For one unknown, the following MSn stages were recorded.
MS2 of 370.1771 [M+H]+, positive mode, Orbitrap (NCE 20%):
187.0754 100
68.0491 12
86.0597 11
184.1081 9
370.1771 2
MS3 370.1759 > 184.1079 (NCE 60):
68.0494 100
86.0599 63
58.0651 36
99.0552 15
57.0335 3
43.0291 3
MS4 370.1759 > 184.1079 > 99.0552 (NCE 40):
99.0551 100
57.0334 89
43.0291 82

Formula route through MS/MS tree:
C20H24N3O4+ -(C12H10O2)-> C8H14N3O2+ -(C4H7NO)-> C4H7N2O+
1. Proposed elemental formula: C20H23N3O4
2. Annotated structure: CCc1nnc(C2CC(O)CN2C(=O)Cc2coc3cc(C)c(C)cc23)o1
